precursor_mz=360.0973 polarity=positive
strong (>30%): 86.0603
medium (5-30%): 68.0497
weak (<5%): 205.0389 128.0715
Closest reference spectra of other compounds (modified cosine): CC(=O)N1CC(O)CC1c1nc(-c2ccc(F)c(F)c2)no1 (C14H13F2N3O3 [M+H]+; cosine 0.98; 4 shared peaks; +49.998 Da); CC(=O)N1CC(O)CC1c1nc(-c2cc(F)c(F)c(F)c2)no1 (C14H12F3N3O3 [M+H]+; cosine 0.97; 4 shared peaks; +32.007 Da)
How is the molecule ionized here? [M+H]+
Candidate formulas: C15H13F4N3O3 (+2.0 ppm), C14H24Cl2FNO2S (+3.2 ppm), C7H18ClF4N7OS (-5.0 ppm), C9H19Cl2N7O4 (+6.9 ppm); 110 CHNOPSFCl formulas within 10 ppm
Chemical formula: C15H13F4N3O3
Fragment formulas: 128.0715 C6H10NO2+, 86.0603 C4H8NO+, 68.0497 C4H6N+
Connectivity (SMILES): CC(=O)N1CC(O)CC1c1nc(-c2cc(F)ccc2C(F)(F)F)no1
MS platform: Bruker timsTOF Pro 2
CE: 40 eV
Collision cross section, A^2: 179.2
